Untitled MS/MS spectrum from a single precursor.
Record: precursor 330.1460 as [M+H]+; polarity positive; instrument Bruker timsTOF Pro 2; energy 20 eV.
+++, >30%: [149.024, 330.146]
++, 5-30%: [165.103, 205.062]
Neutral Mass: 329.1376
Precursor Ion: C17H20N3O4+
Fragments: 165.103 C9H13N2O+; 149.024 C8H5O3+
Formula: C17H19N3O4
Rdbe: 10
Smiles: Cc1nnc(CC2CCC(NC(=O)c3ccc4c(c3)OCO4)C2)o1
